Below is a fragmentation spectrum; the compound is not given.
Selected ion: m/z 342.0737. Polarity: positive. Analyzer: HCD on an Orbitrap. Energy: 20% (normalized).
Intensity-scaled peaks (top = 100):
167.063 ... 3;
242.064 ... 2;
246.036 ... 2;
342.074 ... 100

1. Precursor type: [M+H]+
2. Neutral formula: C14H16FN3O2S2
3. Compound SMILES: c1(F)ccc(S(=O)(=O)N2CCCC(c3nnc(C)s3)C2)cc1
